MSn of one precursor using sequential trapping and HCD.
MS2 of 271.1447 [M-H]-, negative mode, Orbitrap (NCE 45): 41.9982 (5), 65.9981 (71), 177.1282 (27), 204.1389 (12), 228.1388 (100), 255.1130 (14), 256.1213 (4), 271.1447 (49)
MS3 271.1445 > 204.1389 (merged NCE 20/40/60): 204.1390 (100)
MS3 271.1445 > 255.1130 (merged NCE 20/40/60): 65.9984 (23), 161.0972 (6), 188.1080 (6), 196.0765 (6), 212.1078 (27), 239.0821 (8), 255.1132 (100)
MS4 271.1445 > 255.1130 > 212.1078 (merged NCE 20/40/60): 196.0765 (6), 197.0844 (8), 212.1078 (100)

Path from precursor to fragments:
C16H19N2O2- -(C3HNO)-> C13H18NO-
C16H19N2O2- -(CH4)-> C15H15N2O2- -(CHNO)-> C14H14NO-
- Which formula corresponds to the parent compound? C16H20N2O2
- Please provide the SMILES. CC(C)c1cc(C=C(C#N)C(N)=O)cc(C(C)C)c1O
